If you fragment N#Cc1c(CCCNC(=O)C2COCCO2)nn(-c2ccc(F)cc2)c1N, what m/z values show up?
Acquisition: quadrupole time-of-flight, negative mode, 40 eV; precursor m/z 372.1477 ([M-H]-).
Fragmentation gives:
Big peaks (> 30 %): 90.0097 [C4N3-], 372.1491 [C18H19FN5O3-]
Mid-size peaks (5–30 %): 118.0416 [C6H4N3-], 135.0358, 214.0650, 227.0746 [C12H8FN4-], 258.1155 [C13H13FN5-], 328.1218 [C16H15FN5O2-]
